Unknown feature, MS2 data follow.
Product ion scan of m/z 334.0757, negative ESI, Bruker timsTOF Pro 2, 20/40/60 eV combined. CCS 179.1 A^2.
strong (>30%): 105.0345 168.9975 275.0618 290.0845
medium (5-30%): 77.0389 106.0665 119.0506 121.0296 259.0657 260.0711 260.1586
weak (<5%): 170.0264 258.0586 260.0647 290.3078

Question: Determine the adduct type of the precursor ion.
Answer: [M-H]-
Question: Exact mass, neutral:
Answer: 335.0827
Question: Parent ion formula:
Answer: C16H16NO5S-
Question: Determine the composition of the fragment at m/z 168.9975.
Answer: C7H5O3S-
Question: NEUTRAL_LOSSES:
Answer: CO2 (carbon dioxide) to 290.0845
Question: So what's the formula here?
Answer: C16H17NO5S
Question: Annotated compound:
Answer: 2-{4-methoxy-3-[(3-methylphenyl)sulfamoyl]phenyl}acetic acid
Question: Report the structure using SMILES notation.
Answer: COc1ccc(CC(=O)O)cc1S(=O)(=O)Nc1cccc(C)c1
